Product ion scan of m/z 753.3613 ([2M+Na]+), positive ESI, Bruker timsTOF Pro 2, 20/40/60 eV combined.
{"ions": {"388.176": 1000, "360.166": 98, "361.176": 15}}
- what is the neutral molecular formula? C20H23N5O2
- Precursor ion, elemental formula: C40H46N10NaO4+
